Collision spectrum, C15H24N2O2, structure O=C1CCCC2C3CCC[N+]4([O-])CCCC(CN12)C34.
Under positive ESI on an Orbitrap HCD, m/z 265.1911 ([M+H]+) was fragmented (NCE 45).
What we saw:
(98.0963, 25) <C6H12N+>
(136.1119, 45) <C9H14N+>
(137.1197, 26) <C9H15N+>
(148.1120, 56) <C10H14N+>
(150.1273, 29) <C10H16N+>
(176.1077, 14) <C11H14NO+>
(205.1334, 63) <C12H17N2O+>
(247.1805, 70) <C15H23N2O+>
(265.1910, 100) <C15H25N2O2+>
